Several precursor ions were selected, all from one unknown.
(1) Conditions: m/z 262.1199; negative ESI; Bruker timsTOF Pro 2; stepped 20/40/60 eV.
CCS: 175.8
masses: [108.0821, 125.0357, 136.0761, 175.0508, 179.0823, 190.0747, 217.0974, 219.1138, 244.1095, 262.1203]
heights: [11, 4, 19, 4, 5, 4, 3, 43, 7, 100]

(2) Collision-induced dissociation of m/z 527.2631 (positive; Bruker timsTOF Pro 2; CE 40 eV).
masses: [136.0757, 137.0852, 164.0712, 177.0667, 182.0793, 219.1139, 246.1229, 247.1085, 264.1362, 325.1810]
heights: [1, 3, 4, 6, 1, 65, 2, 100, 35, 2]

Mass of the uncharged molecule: 263.1272 from 262.1199 as [M-H]-; 263.1279 from 527.2631 as [2M+H]+.
FORMULA: C13H17N3O3
FRAGMENTS: from the [2M+H]+ precursor, 264.1362 C13H18N3O3+, 247.1085 C13H15N2O3+, 219.1139 C12H15N2O2+, 177.0667 C9H9N2O2+, 164.0712 C9H10NO2+
SMILES: CC(C)c1cc(C(=O)NC2(C(N)=O)CC2)cc(O)n1
